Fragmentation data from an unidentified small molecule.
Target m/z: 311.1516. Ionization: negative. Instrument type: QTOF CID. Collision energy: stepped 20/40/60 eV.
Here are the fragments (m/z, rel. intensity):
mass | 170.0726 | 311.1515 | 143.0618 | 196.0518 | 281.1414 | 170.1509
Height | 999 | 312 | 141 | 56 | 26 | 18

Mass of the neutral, [M-H]- basis: 311.1516 + 1.0073 = 312.1589 Da
Of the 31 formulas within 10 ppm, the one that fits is C17H20N4O2 (+0.8 ppm, RDBE 10).
Reading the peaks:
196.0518 C11H6N3O-, loss of C6H13NO
170.0726 C10H8N3-, loss of C7H11NO2
Solution: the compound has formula C17H20N4O2 and SMILES n1cc(NC(=O)N2CCC(C)C2CO)cnc1-c1ccccc1.
